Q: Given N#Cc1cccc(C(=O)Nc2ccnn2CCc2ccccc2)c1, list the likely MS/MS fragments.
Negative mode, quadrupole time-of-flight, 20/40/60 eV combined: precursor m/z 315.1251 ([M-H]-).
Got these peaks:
102.0357 / 14; 108.0211 / 84; 211.0626 / 100; 315.1256 / 40
CCS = 176.5
